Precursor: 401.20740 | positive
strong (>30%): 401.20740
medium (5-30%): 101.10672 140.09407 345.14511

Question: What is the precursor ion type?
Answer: [M+H]+
Question: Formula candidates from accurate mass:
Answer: C14H30ClFN6O4 (0.0 ppm), C22H28N2O5 (+0.8 ppm), C15H28N8O3S (-1.0 ppm); 40 CHNOPSFCl formulas within 5 ppm
Question: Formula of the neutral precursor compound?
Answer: C22H28N2O5
Question: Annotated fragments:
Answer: 345.14511 C18H21N2O5+; 140.09407 C7H12N2O+; 101.10672 C5H13N2+
Question: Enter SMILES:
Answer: c12oc(=O)cc(C)c1c(OCC(=O)N1CCN(C)CC1)cc1c2CCC(C)(C)O1
Question: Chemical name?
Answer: 4,8,8-trimethyl-5-[2-(4-methyl-1-piperazinyl)-2-oxoethoxy]-9,10-dihydro-2H,8H-pyrano[2,3-f]chromen-2-one
Question: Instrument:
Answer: Orbitrap ID-X
Question: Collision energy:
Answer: 20% (normalized)
